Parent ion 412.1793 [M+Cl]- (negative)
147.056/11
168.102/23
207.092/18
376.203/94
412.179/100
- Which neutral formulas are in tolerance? C23H27N3O2 (-1.1 ppm), C20H28FN3O3 (-4.2 ppm), C16H32FN5S2 (+4.2 ppm); 22 CHNOPSFCl formulas within 5 ppm
- Candidate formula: C23H27N3O2
- Which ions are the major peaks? 376.203 C23H26N3O2-; 207.092 C14H11N2-; 168.102 C9H14NO2-
- What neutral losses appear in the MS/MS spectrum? ClH (hydrogen chloride) to 376.203
- Deduced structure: O=C(NC1CCCCCC1CO)C(c1ccccc1)n1cnc2ccccc21
- MS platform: Orbitrap ID-X
- CE: NCE 15/20/60 merged
